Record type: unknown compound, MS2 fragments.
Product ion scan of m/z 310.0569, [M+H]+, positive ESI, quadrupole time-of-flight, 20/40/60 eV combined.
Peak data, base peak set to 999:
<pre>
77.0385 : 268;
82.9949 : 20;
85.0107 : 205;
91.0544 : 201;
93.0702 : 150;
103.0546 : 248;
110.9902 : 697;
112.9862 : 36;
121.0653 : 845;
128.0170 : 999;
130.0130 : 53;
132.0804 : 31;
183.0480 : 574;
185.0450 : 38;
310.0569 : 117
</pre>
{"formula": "C14H15NO3S2", "name": "N-[1-(4-methanesulfonylphenyl)ethyl]thiophene-2-carboxamide", "smiles": "CC(NC(=O)c1cccs1)c1ccc(S(C)(=O)=O)cc1"}
